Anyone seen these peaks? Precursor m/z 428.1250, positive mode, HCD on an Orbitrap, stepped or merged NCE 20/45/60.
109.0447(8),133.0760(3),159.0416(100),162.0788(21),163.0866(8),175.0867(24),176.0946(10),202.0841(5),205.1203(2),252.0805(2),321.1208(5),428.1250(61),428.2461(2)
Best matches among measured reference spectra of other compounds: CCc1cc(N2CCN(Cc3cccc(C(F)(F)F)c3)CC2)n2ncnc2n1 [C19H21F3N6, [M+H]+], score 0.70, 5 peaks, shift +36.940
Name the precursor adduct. [M+H]+
Identify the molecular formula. C19H20F3N3O3S
Major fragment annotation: 176.0946 C10H12N2O+; 175.0867 C10H11N2O+; 163.0866 C9H11N2O+; 162.0788 C9H10N2O+; 159.0416 C8H6F3+
Translate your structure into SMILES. O=S(=O)(Cc1ccc(C(F)(F)F)cc1)NCCn1nc(C)c(-c2ccco2)c1C
